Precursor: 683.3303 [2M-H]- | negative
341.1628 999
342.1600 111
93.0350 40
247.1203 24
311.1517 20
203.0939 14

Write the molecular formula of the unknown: C18H22N4O3
Resolved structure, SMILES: c1(CNC(=O)C2CC23CCOCC3)nc(COc2ccccc2)n[nH]1
MS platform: Bruker timsTOF Pro 2
Which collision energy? stepped 20/40/60 eV
CCS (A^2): 258.8
